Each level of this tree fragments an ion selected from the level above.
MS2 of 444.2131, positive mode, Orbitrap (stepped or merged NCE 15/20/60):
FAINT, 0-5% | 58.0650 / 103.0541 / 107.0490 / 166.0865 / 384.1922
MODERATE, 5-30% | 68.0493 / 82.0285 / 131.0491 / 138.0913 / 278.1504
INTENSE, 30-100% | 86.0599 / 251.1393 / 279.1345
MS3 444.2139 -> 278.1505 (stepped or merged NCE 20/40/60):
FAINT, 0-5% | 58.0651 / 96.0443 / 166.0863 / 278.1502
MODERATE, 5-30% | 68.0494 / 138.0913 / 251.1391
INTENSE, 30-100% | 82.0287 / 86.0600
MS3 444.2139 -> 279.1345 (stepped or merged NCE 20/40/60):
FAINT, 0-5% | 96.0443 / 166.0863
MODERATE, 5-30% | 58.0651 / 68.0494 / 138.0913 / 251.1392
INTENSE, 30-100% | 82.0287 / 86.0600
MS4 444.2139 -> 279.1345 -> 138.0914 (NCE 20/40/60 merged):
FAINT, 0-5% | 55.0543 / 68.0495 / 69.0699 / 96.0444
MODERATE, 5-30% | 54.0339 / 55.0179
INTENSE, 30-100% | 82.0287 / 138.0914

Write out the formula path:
C23H30N3O6+ -(C9H10O3)-> C14H20N3O3+
C23H30N3O6+ -(C9H11NO2)-> C14H19N2O4+ -(C6H7NO3)-> C8H12NO+
Adduct	[M+H]+
Formula	C23H29N3O6
Smiles	C1C(O)CN(C(=O)C(c2cc(C)no2)C(C)C)C1C(=O)NC(CC(=O)O)c1ccccc1
Name	VHL Ligand 8
